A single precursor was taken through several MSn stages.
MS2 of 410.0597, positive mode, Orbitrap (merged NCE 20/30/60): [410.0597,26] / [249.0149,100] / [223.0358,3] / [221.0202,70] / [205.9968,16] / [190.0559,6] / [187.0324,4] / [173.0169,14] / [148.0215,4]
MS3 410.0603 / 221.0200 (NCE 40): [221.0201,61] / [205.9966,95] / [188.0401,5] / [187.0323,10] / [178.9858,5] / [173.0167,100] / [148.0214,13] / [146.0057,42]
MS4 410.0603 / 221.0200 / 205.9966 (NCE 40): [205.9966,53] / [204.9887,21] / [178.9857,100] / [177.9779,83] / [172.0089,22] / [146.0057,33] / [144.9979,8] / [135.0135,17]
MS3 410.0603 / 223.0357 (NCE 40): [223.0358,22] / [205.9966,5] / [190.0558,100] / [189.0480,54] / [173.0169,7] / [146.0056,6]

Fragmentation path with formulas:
C18H15F3N3OS2+, minus C8H6F3NO gives C10H9N2S2+, minus CH3 gives C9H6N2S2+
C18H15F3N3OS2+, minus C8H4F3NO gives C10H11N2S2+
Ion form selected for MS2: [M+H]+. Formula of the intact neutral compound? C18H14F3N3OS2. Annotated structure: O=C(CSc1ncnc2sc3c(c12)CCC3)Nc1cccc(C(F)(F)F)c1.
